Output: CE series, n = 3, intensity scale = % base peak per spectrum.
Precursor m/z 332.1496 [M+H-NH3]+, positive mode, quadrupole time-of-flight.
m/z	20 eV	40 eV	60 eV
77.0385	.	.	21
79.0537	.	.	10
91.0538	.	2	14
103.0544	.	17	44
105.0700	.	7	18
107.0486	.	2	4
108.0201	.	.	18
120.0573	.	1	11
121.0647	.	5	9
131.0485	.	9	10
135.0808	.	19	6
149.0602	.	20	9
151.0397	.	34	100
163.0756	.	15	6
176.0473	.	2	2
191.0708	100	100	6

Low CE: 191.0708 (C11H11O3+) most intense. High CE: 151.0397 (C8H7O3+) most intense.
Question: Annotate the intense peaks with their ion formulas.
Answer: 191.0708 C11H11O3+, 163.0756 C10H11O2+, 151.0397 C8H7O3+, 149.0602 C9H9O2+, 135.0808 C9H11O+, 120.0573 C8H8O+, 108.0201 C6H4O2+, 105.0700 C8H9+
Question: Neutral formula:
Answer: C18H24N2O5
Question: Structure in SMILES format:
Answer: COCC1(C(N)=O)CCCN1C(=O)c1ccc(OC2CC2)cc1OC
